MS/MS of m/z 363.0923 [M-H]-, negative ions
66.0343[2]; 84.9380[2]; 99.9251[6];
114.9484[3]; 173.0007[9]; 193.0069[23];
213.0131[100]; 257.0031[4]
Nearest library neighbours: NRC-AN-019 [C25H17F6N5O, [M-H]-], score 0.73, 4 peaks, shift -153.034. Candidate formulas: C19H13F5N2 (-0.9 ppm), C15H22Cl2F4O (+3.3 ppm), C16H14F6N2O (-4.0 ppm), C24H13FN2O (-4.4 ppm); 63 CHNOPSFCl formulas within 5 ppm. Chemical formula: C16H14F6N2O. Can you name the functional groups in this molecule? amide, benzene ring, trifluoromethyl. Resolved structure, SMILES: FC(F)(F)c1cc(C(=O)NCCCn2cccc2)cc(C(F)(F)F)c1. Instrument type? Orbitrap ID-X. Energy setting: NCE 60.
